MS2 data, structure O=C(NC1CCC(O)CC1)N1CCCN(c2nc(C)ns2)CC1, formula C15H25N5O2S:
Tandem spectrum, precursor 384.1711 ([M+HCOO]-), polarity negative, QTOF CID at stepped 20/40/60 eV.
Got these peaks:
124.0881	87
137.0403	26
197.0871	999
327.1899	21
338.1653	248
CCS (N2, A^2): 196.6
